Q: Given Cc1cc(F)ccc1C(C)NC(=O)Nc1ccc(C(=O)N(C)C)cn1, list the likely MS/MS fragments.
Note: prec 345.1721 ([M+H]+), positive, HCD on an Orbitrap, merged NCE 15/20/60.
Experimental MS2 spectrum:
91.054 11 C7H7+
115.054 29 C9H7+
117.069 27 C9H9+
121.039 12 C6H5N2O+
137.076 74 C9H10F+
166.097 8 C8H12N3O+
192.077 8 C9H10N3O2+
209.103 100 C9H13N4O2+
